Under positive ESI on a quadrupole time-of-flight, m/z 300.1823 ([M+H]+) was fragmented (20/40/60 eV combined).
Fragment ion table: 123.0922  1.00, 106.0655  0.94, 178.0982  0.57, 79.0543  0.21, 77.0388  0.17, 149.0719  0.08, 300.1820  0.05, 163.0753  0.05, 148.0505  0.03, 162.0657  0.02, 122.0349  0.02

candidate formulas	C16H21N5O (+1.4 ppm), C11H21F4N5 (+5.7 ppm), C15H25NO5 (+5.9 ppm), C11H27FN3O3P (-8.0 ppm); 17 CHNOPSFCl formulas within 10 ppm
formula	C16H21N5O
fragments	178.0982 C9H12N3O+; 123.0922 C7H11N2+; 106.0655 C7H8N+
smiles	Cc1cccc(CNC(=O)Nc2cnc(C(C)(C)C)nc2)n1
